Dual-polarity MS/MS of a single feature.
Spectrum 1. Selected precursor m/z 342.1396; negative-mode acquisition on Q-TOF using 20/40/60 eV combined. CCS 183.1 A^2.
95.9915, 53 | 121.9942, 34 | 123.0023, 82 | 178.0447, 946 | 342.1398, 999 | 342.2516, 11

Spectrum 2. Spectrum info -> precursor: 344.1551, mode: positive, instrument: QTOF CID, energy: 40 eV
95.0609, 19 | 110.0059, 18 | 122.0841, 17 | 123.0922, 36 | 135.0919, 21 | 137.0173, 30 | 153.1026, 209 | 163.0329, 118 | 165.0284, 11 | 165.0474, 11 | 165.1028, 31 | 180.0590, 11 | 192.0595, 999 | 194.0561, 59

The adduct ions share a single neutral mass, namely 343.1469 from 342.1396 as [M-H]-; 343.1478 from 344.1551 as [M+H]+.
FORMULA	C17H21N5OS
FRAGMENTS	from the [M+H]+ precursor, 192.0595 C9H10N3S+, 165.1028 C9H13N2O+, 163.0329 C8H7N2S+, 153.1026 C8H13N2O+, 123.0922 C7H11N2+
SMILES	CCc1nc(NCC2CCOC2c2ccnn2C)c2ccsc2n1
